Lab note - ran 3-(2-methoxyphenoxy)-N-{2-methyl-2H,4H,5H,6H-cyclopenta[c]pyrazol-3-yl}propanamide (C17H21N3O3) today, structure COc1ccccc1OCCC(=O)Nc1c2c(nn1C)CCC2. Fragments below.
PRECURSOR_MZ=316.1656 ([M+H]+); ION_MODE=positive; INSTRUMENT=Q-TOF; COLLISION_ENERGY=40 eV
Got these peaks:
mz & I & annotation \\
192.1143 & 5 & C10H14N3O+ \\
178.0991 & 6 & C9H12N3O+ \\
164.0837 & 42 & C8H10N3O+ \\
163.0881 & 2 & C9H11N2O+ \\
150.1043 & 10 & C8H12N3+ \\
149.1084 & 7 &  \\
138.1037 & 100 & C7H12N3+ \\
137.0615 & 5 & C8H9O2+ \\
136.0895 & 9 & C7H10N3+ \\
136.0515 & 5 & C6H6N3O+ \\
135.0927 & 5 &  \\
122.0372 & 10 & C5H4N3O+ \\
121.0771 & 16 & C7H9N2+ \\
111.0927 & 2 &  \\
110.0720 & 11 & C5H8N3+ \\
109.0772 & 4 & C6H9N2+ \\
107.0612 & 4 & C6H7N2+ \\
97.0766 & 4 &  \\
94.0657 & 5 &  \\
80.0503 & 2 &  \\
